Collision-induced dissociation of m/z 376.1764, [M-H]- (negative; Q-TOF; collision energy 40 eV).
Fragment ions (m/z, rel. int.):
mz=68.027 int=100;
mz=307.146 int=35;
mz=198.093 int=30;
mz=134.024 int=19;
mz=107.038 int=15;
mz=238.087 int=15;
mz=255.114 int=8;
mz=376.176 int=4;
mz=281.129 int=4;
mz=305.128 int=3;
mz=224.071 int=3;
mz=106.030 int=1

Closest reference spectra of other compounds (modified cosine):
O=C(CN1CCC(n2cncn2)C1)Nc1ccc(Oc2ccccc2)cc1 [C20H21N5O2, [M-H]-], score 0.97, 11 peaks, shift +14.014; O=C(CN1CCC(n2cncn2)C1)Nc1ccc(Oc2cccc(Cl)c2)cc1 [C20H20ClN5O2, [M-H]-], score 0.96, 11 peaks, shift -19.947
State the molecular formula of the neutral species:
C21H23N5O2
Assign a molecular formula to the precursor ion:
C21H22N5O2-
Translate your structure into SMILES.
c1(Oc2cccc(C)c2)ccc(NC(=O)CN2CCC(n3cncn3)C2)cc1
Putative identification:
N-[4-(3-methylphenoxy)phenyl]-2-[3-(1H-1,2,4-triazol-1-yl)pyrrolidin-1-yl]acetamide
